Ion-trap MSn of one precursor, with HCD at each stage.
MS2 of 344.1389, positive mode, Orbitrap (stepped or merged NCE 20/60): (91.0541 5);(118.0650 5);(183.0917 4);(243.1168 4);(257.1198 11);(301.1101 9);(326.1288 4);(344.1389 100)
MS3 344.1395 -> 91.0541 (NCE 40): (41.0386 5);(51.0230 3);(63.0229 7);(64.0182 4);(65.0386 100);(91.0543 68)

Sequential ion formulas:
C21H18N3O2+ -(C14H11N3O2)-> C7H7+
adduct	[M+H]+
formula	C21H17N3O2
smiles	Cc1ccc(-c2cc(C(=O)O)c3c(-c4ccc(C)cc4)[nH]nc3n2)cc1
